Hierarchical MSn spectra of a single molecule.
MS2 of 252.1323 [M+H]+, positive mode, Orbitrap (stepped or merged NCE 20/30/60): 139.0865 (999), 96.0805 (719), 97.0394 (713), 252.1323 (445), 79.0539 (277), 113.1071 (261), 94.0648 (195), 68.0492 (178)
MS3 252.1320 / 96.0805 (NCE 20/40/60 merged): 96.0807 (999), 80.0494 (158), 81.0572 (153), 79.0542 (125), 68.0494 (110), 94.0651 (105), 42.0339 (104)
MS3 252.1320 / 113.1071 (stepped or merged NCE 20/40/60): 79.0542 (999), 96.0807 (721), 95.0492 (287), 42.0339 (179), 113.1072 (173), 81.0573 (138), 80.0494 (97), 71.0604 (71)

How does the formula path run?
C10H17F3N3O+, minus C4H7F3N2O gives C6H10N+
C10H17F3N3O+, minus C4H4F3NO gives C6H13N2+
Formula	C10H16F3N3O
Smiles	NC12CCC1CN(C(=O)NCCC(F)(F)F)C2
